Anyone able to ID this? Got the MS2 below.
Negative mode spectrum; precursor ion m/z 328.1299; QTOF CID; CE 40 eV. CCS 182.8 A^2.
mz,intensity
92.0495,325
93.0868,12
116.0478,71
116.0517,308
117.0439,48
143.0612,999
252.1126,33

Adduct [M-H]- -> M = 328.1299 + 1.0073 = 329.1372 Da
Q: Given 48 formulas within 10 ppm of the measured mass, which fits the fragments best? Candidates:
C17H19N3O4 -1.2 ppm, 99%
C12H20ClN7O2 +1.4 ppm, 99%
C11H20N7O3P +2.0 ppm, 99%
C10H19N9O2S -3.2 ppm, 99%
C13H15N9O2 +7.0 ppm, 99%
Coverage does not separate C17H19N3O4 from C13H15N9O2; the formula is C17H19N3O4 (-1.2 ppm, RDBE 10).
Product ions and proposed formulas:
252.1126 C15H14N3O-, loss of C2H4O3
143.0612 C9H7N2-, loss of C8H11NO4
92.0495 C6H6N-, loss of C11H12N2O4
For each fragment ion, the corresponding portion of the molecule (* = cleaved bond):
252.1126 *C1CN(C(=O)c2ccn(-c3ccccc3)n2)C(*)(C)C1
143.0612 *c1ccn(-c2ccccc2)n1
Assigned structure COC1CN(C(=O)c2ccn(-c3ccccc3)n2)C(C)(C(=O)O)C1; molecular formula C17H19N3O4.
Alternative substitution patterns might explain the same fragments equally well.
